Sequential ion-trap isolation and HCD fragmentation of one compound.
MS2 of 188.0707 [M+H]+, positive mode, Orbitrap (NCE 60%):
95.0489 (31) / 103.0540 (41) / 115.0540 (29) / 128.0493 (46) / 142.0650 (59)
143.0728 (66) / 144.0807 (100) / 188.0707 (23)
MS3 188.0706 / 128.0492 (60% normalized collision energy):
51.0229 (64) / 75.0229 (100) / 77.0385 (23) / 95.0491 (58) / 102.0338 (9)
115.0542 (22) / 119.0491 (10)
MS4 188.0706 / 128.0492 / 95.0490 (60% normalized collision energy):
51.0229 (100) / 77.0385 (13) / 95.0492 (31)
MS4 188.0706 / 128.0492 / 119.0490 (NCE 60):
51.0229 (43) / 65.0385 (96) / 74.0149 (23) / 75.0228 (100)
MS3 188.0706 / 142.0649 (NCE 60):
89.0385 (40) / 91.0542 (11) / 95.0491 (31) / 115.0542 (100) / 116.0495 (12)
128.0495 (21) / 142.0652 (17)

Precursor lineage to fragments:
C11H10NO2+, minus C2H4O2 gives C9H6N+
C11H10NO2+, minus CH2O2 gives C10H8N+
Question: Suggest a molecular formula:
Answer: C11H9NO2
Question: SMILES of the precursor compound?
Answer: Cc1ccc2cc(C(=O)O)ccc2n1
